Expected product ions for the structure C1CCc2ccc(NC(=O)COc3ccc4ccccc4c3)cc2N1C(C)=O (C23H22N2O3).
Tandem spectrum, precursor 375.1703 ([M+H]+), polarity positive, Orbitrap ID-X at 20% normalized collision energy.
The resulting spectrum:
over 30%: 375.1706, 203.1181
5 to 30%: 357.1597, 333.1600, 231.1134, 191.1180, 189.1025
up to 5%: 157.0649
